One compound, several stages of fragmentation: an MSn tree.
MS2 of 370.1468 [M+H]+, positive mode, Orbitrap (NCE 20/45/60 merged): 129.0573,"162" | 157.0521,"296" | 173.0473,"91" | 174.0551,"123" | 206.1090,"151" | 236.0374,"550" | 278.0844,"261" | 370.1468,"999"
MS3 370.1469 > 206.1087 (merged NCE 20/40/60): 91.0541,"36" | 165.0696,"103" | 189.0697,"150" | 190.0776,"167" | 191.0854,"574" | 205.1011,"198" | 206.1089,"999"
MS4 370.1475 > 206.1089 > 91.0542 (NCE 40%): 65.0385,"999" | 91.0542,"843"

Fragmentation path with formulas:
C21H24NO3S+ -(C5H10NO3S)-> C16H14+ -(C9H7)-> C7H7+
{"formula": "C21H23NO3S", "smiles": "CCCN1CC(c2ccc(S(C)(=O)=O)cc2)=C(c2ccc(C)cc2)C1=O", "name": "Imrecoxib"}
